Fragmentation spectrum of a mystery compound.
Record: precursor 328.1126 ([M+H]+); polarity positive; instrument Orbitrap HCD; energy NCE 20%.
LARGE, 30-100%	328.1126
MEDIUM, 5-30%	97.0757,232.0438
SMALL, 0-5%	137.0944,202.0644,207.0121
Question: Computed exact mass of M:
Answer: 327.1053
Question: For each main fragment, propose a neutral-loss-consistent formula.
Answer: 232.0438 C9H11FNO3S+, 202.0644 C7H12N3O2S+, 97.0757 C5H9N2+
Question: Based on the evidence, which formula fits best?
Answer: C14H18FN3O3S
Question: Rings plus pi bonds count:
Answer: 7
Question: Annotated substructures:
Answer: methoxy, sulfonamide, benzene ring, pyrazole, aryl fluoride
Question: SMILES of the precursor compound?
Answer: n1(CCNS(=O)(=O)c2cc(F)ccc2OC)nc(C)cc1C
